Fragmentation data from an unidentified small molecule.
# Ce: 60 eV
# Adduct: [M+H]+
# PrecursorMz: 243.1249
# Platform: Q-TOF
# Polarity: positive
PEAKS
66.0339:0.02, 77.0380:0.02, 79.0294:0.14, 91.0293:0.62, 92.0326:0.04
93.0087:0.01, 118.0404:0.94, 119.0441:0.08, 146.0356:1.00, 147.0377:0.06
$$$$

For [M+H]+ the neutral molecule weighs 243.1249 - 1.0073 = 242.1176.
Got 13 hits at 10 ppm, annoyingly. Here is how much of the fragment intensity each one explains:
C11H19N2O2P -3.3 ppm, 94%
C13H14N4O +3.6 ppm, 94%
C12H19ClN2O -4.0 ppm, 72%
Fragment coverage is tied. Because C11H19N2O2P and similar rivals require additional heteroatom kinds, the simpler C13H14N4O is chosen (+3.6 ppm; RDBE 9).
Annotated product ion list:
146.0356 C7H4N3O+, loss of C6H11N
118.0404 C6H4N3+, loss of C7H11NO
Each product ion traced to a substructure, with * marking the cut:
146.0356 *C(=O)c1cnn2cccnc12
118.0404 *c1cnn2cccnc12
Our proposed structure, O=C(NC1CC1C1CC1)c1cnn2cccnc12, matches the formula C13H14N4O.
